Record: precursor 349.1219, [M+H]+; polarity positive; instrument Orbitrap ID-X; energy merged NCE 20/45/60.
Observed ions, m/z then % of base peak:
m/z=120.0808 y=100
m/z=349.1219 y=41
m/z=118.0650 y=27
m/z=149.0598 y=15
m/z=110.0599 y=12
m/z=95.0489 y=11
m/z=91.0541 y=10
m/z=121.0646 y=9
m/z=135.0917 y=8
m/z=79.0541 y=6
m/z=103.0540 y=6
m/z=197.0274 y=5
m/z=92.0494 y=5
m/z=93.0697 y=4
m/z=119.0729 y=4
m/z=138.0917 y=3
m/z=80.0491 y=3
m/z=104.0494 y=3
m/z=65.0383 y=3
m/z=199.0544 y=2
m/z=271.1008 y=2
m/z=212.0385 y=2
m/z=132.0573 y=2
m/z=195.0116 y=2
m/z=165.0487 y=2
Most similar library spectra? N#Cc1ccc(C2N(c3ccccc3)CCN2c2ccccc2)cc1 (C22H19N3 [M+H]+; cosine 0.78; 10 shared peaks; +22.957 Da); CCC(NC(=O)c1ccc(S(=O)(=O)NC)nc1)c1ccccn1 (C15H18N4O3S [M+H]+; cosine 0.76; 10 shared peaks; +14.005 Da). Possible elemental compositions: C17H20N2O4S (+0.7 ppm), C12H21ClN6O2S (+3.2 ppm), C10H14F6N6O (+3.7 ppm), C10H23ClFN4O4P (+4.8 ppm); 49 CHNOPSFCl formulas within 5 ppm. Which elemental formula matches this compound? C17H20N2O4S. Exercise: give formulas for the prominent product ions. 149.0598 C9H9O2+; 121.0646 C8H9O+; 120.0808 C8H10N+; 118.0650 C8H8N+; 91.0541 C7H7+. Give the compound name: 3-{[(3-ethylpyridin-2-yl)methyl]sulfamoyl}-4,5-dimethylbenzoic acid. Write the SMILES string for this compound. CCc1cccnc1CNS(=O)(=O)c1cc(C(=O)O)cc(C)c1C.
